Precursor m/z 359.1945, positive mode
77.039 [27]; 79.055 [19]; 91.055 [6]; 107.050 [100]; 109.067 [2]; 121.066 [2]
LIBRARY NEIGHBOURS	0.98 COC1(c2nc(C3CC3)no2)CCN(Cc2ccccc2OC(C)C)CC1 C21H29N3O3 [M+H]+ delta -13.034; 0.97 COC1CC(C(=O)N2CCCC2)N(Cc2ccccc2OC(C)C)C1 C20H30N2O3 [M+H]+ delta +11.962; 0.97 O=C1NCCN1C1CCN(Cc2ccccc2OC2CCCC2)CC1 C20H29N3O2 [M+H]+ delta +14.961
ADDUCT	[M+H]+
FORMULA	C18H25F3N2O2
DIAGNOSTIC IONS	91.055 = benzyl/tropylium
SMILES	CC(=O)N1CC(NCc2ccccc2OC(C)C)CCC1C(F)(F)F
INSTRUMENT	Bruker timsTOF Pro 2
COLLISION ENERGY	60 eV
CCS	181.4
